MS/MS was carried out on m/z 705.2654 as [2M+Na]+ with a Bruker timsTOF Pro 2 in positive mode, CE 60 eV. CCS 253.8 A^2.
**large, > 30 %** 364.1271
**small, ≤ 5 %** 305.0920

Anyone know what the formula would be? C18H19N3O4
Assign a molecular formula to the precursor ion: C36H38N6NaO8+
Can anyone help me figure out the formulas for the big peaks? 364.1271 C18H19N3NaO4+
Proposed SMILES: NC(=O)CC(NC(=O)c1cccc(NC(=O)c2ccco2)c1)C1CC1
What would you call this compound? N-{3-[(2-carbamoyl-1-cyclopropylethyl)carbamoyl]phenyl}furan-2-carboxamide
